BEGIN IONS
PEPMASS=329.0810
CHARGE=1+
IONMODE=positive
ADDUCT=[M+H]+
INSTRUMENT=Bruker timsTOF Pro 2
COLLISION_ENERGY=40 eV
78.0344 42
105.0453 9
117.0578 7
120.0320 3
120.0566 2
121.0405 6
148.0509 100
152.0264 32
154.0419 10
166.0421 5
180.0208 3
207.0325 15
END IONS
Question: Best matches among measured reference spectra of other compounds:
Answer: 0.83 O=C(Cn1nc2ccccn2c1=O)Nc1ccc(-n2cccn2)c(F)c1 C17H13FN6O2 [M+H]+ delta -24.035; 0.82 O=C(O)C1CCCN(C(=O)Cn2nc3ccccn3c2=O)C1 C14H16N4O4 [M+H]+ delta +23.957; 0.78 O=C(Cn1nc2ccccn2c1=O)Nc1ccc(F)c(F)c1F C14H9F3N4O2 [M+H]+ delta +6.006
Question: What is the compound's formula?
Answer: C16H13ClN4O2
Question: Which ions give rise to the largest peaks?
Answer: 166.0421 C9H9ClN+, 154.0419 C8H9ClN+, 152.0264 C8H7ClN+, 148.0509 C7H6N3O+, 117.0578 C8H7N+
Question: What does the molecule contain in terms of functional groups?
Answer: amide, benzene ring, pyridine, aryl chloride
Question: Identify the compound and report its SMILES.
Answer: O=C(Cn1nc2ccccn2c1=O)N1Cc2cccc(Cl)c2C1
